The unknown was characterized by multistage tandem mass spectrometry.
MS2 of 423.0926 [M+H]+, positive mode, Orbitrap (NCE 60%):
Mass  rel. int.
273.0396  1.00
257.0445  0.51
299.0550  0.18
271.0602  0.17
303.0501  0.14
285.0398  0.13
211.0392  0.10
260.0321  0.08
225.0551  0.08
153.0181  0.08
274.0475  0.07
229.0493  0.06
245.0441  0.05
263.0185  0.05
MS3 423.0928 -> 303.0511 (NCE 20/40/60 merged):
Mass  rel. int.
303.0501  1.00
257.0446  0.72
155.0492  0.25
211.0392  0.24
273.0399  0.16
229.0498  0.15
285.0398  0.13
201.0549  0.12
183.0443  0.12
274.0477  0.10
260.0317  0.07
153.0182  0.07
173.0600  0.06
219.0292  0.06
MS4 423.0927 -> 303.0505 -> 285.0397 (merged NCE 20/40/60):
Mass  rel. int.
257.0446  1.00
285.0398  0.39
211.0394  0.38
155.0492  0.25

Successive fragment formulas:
C19H19O11+ -(C4H8O4)-> C15H11O7+ -(H2O)-> C15H9O6+
{"formula": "C19H18O11", "class": "1-benzopyrans", "smiles": "O=c1c2cc(O)c(O)cc2oc2cc(O)c(C3OC(CO)C(O)C(O)C3O)c(O)c12", "name": "Mangiferin"}
